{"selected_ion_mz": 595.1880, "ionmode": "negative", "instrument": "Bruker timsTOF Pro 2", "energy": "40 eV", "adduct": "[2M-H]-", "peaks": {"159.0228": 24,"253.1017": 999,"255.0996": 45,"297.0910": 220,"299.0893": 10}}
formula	C13H18N2O4S
precursor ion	C26H35N4O8S2-
fragments	297.0910 C13H17N2O4S-, 253.1017 C12H17N2O2S-
smiles	Cn1cc(S(=O)(=O)NCC2CC=CCC2)cc1C(=O)O
